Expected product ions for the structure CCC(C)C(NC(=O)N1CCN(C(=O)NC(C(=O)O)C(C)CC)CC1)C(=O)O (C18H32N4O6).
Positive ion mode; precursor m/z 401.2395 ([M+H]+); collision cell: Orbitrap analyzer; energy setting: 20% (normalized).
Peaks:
TALL (> 30 %): 87.0916 [C4H11N2+]
MEDIUM (5–30 %): 355.2338 [C17H31N4O4+] 337.2235 [C17H29N4O3+] 309.2285 [C16H29N4O2+] 242.1500 [C11H20N3O3+] 198.1601 [C10H20N3O+]
SHORT (≤ 5 %): 383.2291 [C18H31N4O5+] 244.1655 [C11H22N3O3+] 86.0964 [C5H12N+]
